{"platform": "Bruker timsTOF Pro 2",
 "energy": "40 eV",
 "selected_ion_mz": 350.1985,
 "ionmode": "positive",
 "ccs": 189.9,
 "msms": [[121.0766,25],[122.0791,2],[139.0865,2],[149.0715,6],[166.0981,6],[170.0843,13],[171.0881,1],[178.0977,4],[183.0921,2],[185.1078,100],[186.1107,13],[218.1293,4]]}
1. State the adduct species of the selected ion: [M+H]+
2. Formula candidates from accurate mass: C20H23N5O (+2.8 ppm), C20H31NS2 (+4.1 ppm), C11H26F3N5O4 (-7.1 ppm), C17H29F2NO2S (+7.2 ppm), C14H28ClN5O3 (+9.0 ppm); 27 CHNOPSFCl formulas within 10 ppm
3. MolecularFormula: C20H23N5O
4. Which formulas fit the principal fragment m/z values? 185.1078 C12H13N2+, 170.0843 C11H10N2+, 121.0766 C7H9N2+
5. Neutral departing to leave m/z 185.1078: C8H11N3O
6. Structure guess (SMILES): c1(N(C)C)ccnc(C(=O)N2CCCC2c2nc3cc(C)ccc3[nH]2)c1
